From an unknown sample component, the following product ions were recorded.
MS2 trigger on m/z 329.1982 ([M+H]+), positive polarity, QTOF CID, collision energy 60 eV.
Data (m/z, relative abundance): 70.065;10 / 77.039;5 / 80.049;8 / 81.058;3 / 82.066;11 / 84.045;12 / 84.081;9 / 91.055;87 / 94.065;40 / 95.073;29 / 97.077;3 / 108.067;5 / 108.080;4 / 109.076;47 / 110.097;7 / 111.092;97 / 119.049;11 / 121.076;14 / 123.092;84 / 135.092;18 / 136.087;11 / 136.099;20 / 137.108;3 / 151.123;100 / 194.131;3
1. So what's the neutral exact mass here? 328.1899
2. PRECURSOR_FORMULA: C18H25N4O2+
3. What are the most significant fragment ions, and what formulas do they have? 151.123 C9H15N2+; 111.092 C6H11N2+; 91.055 C7H7+
4. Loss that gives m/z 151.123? C9H10N2O2
5. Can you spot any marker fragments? 91.055 = benzyl/tropylium
6. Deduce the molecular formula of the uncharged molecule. C18H24N4O2
7. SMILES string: CCC(NC(=O)NC1COc2ccccc21)c1c(C)nn(C)c1C
